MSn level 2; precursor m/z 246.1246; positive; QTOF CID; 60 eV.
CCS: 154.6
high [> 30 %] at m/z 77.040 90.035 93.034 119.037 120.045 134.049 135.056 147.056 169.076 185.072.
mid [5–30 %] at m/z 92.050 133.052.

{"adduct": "[M+H]+", "formula": "C13H15N3O2", "precursor_ion": "C13H16N3O2+", "fragments": "169.076 C11H9N2+, 147.056 C8H7N2O+, 135.056 C7H7N2O+, 120.045 C7H6NO+, 119.037 C7H5NO+, 93.034 C6H5O+, 90.035 C6H4N+, 77.040 C6H5+", "diagnostic_ions": "77.040 = phenyl", "smiles": "C1(C)CN(c2nc3ccccc3o2)CC1C(N)=O"}
